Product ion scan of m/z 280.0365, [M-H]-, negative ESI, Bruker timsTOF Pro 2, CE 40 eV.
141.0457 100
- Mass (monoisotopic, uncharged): 281.0434
- From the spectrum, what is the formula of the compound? C12H9F2N3OS
- Determine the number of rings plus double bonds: 9
- Functional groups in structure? thioether, benzene ring, indole
- Inferred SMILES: FC(F)CSc1nnc(-c2c[nH]c3ccccc23)o1
